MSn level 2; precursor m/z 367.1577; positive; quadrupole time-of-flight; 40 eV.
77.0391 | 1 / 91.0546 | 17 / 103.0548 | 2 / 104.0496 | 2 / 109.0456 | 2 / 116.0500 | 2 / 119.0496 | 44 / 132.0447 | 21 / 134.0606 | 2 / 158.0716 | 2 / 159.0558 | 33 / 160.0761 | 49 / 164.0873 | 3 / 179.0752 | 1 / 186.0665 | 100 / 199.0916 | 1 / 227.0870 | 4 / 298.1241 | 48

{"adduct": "[M+H]+", "candidate_formulas": "C12H23F5N4OS (-2.3 ppm), C20H19FN4O2 (+3.3 ppm), C11H22F4N4O5 (-6.0 ppm), C23H26S2 (+7.7 ppm); 84 CHNOPSFCl formulas within 10 ppm", "formula": "C20H19FN4O2", "fragments": "298.1241 C18H17FNO2+; 186.0665 C10H8N3O+; 160.0761 C10H10NO+; 132.0447 C8H6NO+; 119.0496 C8H7O+; 91.0546 C7H7+", "smiles": "O=C(c1ccccc1Cn1cncn1)N1CCOC(c2ccccc2F)C1"}
